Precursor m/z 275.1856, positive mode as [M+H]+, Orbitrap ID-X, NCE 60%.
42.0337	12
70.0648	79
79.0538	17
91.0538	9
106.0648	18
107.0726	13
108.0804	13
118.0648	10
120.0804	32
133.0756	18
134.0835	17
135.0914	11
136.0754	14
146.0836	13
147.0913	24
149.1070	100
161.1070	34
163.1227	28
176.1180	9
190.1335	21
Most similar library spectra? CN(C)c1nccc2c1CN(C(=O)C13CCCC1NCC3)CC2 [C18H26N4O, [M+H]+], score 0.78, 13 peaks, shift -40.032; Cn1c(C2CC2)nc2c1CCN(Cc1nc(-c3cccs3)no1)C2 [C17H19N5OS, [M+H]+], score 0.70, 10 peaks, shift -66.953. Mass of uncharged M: 274.1794. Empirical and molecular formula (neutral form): C15H22N4O. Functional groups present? amide; tertiary amine; pyridine. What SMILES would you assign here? C=CCNC(=O)CN1CCc2ccnc(N(C)C)c2C1.
